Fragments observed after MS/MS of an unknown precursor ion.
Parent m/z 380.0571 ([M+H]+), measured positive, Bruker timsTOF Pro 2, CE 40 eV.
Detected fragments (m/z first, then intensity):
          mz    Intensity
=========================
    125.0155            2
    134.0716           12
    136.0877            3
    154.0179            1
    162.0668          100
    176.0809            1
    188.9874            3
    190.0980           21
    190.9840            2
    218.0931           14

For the [M+H]+ case the neutral comes to 380.0571 - 1.0073 = 379.0498 Da.
Elemental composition C17H15Cl2N3O3 (+2.0 ppm, RDBE 11), picked from 159 formulas within 10 ppm.
My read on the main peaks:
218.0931 C11H12N3O2+, loss of C6H4Cl2O
190.0980 C10H12N3O+, loss of C7H4Cl2O2
162.0668 C8H8N3O+, loss of C9H8Cl2O2
136.0877 C7H10N3+, loss of C10H6Cl2O3
134.0716 C7H8N3+, loss of C10H8Cl2O3
Explained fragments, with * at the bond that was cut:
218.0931 *C(C)C(=O)N1CC(=O)Nc2c(C)ccnc21
162.0668 *N1CC(=O)Nc2c(C)ccnc21
Conclusion: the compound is Cc1ccnc2c1NC(=O)CN2C(=O)C(C)Oc1cccc(Cl)c1Cl, formula C17H15Cl2N3O3.
Be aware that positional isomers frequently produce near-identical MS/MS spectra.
